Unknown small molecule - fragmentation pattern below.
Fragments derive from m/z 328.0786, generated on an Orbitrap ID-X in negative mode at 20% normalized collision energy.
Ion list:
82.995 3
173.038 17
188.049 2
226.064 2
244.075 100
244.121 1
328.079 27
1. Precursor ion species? [M-H]-
2. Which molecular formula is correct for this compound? C13H19N3O3S2
3. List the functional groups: alcohol, sulfonamide, thiophene, pyrazole
4. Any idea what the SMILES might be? Cc1nn(C)c(C)c1S(=O)(=O)NCC(C)(O)c1cccs1
